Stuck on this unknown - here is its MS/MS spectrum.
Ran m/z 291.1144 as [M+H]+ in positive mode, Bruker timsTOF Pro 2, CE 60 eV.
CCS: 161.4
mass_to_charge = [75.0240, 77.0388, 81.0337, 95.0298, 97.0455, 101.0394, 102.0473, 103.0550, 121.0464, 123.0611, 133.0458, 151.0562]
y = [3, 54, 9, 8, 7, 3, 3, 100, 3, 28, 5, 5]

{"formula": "C15H15FN2O3", "name": "1-(6-fluoro-3,4-dihydro-2H-1-benzopyran-4-yl)-3-[(furan-3-yl)methyl]urea", "smiles": "O=C(NCc1ccoc1)NC1CCOc2ccc(F)cc21"}
